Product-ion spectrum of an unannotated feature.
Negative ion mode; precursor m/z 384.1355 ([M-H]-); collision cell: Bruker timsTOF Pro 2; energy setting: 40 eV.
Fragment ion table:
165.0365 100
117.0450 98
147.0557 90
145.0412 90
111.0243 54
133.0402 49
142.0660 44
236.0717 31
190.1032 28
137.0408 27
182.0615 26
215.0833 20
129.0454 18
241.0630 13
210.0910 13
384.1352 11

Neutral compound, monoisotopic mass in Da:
385.1426
Precursor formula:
C23H18N3O3-
Peak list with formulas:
236.0717 C15H10NO2-; 165.0365 C12H5O-; 147.0557 C8H7N2O-; 145.0412 C8H5N2O-; 142.0660 C10H8N-; 137.0408 C11H5-; 133.0402 C7H5N2O-; 117.0450 C7H5N2-
What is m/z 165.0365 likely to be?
C12H5O-
Name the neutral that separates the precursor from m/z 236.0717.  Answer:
C8H8N2O
Assigned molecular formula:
C23H19N3O3
DBE:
16
Detected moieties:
amide; lactam; benzene ring
Predicted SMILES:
O=C1CN(C(=O)C2CC(=O)N(c3cccc4ccccc34)C2)c2ccccc2N1
Chemical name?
4-[1-(naphthalen-1-yl)-5-oxopyrrolidine-3-carbonyl]-1,2,3,4-tetrahydroquinoxalin-2-one
